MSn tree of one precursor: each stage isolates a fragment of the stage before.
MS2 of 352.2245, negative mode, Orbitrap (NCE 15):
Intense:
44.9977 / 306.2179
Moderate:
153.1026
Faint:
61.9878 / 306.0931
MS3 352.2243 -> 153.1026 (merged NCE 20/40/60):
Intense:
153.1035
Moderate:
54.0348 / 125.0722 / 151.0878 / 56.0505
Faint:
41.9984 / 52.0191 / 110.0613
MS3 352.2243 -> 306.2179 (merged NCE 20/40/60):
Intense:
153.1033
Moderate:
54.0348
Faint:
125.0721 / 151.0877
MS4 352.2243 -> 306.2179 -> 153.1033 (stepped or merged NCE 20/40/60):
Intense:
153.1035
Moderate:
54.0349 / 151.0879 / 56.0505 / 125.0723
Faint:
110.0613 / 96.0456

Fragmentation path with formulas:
C18H30N3O4- -(C10H17NO3)-> C8H13N2O-
C18H30N3O4- -(CH2O2)-> C17H28N3O2- -(C9H15NO)-> C8H13N2O-
Adduct: [M+HCOO]-
Formula: C17H29N3O2
Smiles: C1CCC(C(C)NC(=O)N2CCCC2C(=O)NC2CC2)CC1
